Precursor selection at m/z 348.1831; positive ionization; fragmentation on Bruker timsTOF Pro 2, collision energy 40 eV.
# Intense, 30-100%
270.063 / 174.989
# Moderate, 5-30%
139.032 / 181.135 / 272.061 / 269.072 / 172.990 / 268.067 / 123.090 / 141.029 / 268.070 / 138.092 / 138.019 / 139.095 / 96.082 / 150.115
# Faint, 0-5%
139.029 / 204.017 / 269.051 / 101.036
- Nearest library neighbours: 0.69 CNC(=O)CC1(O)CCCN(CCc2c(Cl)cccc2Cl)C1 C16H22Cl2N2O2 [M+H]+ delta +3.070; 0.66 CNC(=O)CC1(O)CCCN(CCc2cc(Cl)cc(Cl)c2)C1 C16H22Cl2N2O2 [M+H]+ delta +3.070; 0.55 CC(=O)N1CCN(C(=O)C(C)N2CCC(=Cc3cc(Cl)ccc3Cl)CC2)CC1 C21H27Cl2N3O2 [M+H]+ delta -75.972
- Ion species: [M+H]+
- Molecular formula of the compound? C19H26ClN3O
- Substructure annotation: secondary amine; benzene ring; pyrazole; aryl chloride
- Propose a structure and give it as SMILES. Cc1nn(C)c(C)c1C1OCCC1CNC(C)c1ccccc1Cl
